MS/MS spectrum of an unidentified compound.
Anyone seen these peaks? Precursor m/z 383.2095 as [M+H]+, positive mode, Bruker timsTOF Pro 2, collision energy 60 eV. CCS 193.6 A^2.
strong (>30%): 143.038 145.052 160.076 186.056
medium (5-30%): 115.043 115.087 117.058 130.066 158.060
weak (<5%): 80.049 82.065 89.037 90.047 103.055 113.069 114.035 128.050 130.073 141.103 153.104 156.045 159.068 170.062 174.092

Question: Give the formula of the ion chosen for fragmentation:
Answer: C21H27N4O3+
Question: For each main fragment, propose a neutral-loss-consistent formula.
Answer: 186.056 C11H8NO2+, 160.076 C10H10NO+, 158.060 C10H8NO+, 117.058 C8H7N+, 115.043 C8H5N+
Question: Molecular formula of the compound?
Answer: C21H26N4O3
Question: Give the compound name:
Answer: 1-ethyl-3-[1-(3-methoxyquinoline-4-carbonyl)piperidin-4-yl]imidazolidin-2-one
Question: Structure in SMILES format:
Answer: C1(=O)N(CC)CCN1C1CCN(C(=O)c2c(OC)cnc3ccccc23)CC1
